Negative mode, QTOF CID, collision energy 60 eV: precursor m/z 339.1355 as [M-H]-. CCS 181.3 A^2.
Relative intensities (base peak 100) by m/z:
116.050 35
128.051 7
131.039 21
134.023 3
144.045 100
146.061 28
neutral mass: 340.1423
precursor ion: C19H19N2O4-
fragments: 146.061 C9H8NO-, 144.045 C9H6NO-, 131.039 C8H5NO-, 128.051 C9H6N-, 116.050 C8H6N-
formula: C19H20N2O4
rdbe: 11
groups: amide, lactam, methoxy, benzene ring
smiles: COc1ccc(CNC(=O)C2CC(=O)Nc3ccccc32)c(OC)c1
name: N-[(2,4-dimethoxyphenyl)methyl]-2-oxo-1,2,3,4-tetrahydroquinoline-4-carboxamide
